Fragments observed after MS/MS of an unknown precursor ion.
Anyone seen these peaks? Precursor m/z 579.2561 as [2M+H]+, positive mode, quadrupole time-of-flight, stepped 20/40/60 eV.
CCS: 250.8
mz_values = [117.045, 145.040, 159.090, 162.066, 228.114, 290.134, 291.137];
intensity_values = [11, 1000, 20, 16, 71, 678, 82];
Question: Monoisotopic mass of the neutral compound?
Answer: 289.1249
Question: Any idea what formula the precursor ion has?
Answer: C30H39N6O2S2+
Question: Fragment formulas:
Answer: 290.134 C15H20N3OS+; 228.114 C13H14N3O+; 145.040 C8H5N2O+
Question: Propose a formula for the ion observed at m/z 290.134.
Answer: C15H20N3OS+
Question: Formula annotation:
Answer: C15H19N3OS
Question: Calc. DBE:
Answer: 8
Question: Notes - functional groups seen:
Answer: amide; thioether; benzene ring; imidazole
Question: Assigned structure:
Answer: CCSC1CCC(NC(=O)c2ccc3[nH]cnc3c2)C1
Question: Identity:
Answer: N-[3-(ethylsulfanyl)cyclopentyl]-1H-1,3-benzodiazole-5-carboxamide
